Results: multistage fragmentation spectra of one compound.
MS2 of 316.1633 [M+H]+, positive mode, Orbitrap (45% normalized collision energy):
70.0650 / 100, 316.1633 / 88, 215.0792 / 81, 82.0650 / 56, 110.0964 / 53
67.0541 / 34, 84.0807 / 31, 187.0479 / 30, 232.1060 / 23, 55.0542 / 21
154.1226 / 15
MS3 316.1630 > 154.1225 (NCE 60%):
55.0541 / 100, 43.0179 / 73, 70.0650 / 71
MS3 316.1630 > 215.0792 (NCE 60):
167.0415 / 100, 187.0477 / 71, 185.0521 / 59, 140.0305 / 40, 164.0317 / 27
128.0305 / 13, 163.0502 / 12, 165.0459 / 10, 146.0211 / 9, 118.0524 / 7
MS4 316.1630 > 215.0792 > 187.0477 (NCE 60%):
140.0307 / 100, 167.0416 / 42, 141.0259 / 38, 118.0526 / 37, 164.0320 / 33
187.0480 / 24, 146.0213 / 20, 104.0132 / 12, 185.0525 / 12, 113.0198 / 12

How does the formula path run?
C15H21F3N3O+ -(C6H5F3N2)-> C9H16NO+
C15H21F3N3O+ -(C5H11NO)-> C10H10F3N2+ -(C2H4)-> C8H6F3N2+
- what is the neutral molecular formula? C15H20F3N3O
- Inferred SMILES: FC(F)(F)c1cccnc1NC1CCN(C2CCOCC2)C1
